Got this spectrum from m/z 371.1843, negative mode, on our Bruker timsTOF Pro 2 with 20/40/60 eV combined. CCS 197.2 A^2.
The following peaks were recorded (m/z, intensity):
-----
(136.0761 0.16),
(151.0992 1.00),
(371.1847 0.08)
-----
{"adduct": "[M-H]-", "neutral_mass": "372.1910", "formula": "C18H24N6O3", "fragments": "151.0992 C7H11N4-; 136.0761 C8H10NO-", "smiles": "COc1ccc(C2OCCC2NC(=O)Nc2cc(C)nnc2N(C)C)cn1", "name": "rac-1-[3-(dimethylamino)-6-methylpyridazin-4-yl]-3-[(2R,3S)-2-(6-methoxypyridin-3-yl)oxolan-3-yl]urea"}
